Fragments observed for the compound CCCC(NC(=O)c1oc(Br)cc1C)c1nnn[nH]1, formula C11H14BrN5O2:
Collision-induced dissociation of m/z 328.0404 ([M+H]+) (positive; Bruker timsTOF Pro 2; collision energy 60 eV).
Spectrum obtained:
strong (>30%): 130.950 [C4H4Br+] 186.940 [C6H4BrO2+]
medium (5-30%): 80.027 118.950 [C3H4Br+]
weak (<5%): 108.021
Ion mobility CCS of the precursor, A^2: 166.8
